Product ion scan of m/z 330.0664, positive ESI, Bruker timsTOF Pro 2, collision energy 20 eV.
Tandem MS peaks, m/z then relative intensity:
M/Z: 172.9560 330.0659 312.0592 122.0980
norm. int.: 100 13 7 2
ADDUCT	[M+H]+
FORMULA	C15H17Cl2NO3
PRECURSOR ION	C15H18Cl2NO3+
FRAGMENTS	312.0592 C15H16Cl2NO2+; 172.9560 C7H3Cl2O+
NEUTRAL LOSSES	H2O (water) to 312.0592
SMILES	O=C(O)CCC1CCCN(C(=O)c2ccc(Cl)cc2Cl)C1
